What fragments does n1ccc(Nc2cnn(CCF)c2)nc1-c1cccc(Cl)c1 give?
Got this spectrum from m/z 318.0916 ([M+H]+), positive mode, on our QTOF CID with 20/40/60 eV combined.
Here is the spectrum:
{"data": [[81.0452, 4, "C4H5N2+"], [108.0559, 6, "C5H6N3+"], [110.9999, 3, "C6H4Cl+"], [127.0670, 3], [134.0716, 2], [135.0668, 7], [138.0107, 14], [140.0625, 2], [154.0779, 5], [161.0826, 4], [164.0621, 2], [181.0889, 14], [189.0217, 3, "C10H6ClN2+"], [218.0484, 4], [245.0595, 2], [272.0703, 3, "C13H11ClN5+"], [298.0858, 3, "C15H13ClN5+"], [318.0922, 100, "C15H14ClFN5+"]]}
